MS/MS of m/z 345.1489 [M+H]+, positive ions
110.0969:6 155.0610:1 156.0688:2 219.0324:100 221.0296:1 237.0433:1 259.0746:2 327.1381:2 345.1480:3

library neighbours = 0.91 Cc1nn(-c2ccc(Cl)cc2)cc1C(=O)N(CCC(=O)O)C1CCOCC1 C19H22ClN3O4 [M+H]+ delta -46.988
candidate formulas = C18H21ClN4O (+3.6 ppm), C17H21N4O2P (+4.1 ppm), C20H24O3S (-8.7 ppm); 69 CHNOPSFCl formulas within 10 ppm
formula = C18H21ClN4O
fragments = 219.0324 C11H8ClN2O+; 110.0969 C7H12N+
rdbe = 10
smiles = Cc1cc(C(=O)N2CCCC3CNCC32)nn1-c1cccc(Cl)c1
instrument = Bruker timsTOF Pro 2
collision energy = 40 eV
ccs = 188.5
